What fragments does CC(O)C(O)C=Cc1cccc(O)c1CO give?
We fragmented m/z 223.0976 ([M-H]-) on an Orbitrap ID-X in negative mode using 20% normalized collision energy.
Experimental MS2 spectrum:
strong (>30%): 161.0609 179.0713 149.0609
medium (5-30%): 143.0502 223.0974 177.0557 131.0504 151.0765
